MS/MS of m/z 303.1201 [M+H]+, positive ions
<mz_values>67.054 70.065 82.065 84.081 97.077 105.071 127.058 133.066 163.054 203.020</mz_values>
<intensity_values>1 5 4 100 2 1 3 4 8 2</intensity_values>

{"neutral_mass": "302.1123", "formula": "C13H22N2O2S2", "fragments": "127.058 C7H11S+, 84.081 C5H10N+, 82.065 C5H8N+, 70.065 C4H8N+", "smiles": "CC(C)(C)c1ccc(S(=O)(=O)NC2CCCNC2)s1", "instrument": "Bruker timsTOF Pro 2", "collision_energy": "40 eV", "ccs": "176.0"}
